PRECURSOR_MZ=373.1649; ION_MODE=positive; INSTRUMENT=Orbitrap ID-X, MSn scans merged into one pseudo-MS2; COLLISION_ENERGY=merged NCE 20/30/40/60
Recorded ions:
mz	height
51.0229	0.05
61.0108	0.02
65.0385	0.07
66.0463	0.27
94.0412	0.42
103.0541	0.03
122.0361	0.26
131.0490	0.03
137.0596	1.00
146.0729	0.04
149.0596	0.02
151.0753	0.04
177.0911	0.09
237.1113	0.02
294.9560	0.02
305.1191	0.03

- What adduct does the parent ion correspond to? [M+H]+
- Suggest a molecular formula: C21H24O6
- Chemical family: Furanoid lignans / Tetrahydrofuran lignans
- Report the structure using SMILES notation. COc1cc(CC2C(=O)OCC2Cc2ccc(OC)c(OC)c2)ccc1O
- Can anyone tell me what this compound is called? Arctigenin
- Organisms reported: Arctium lappa, Forsythia viridissima and others
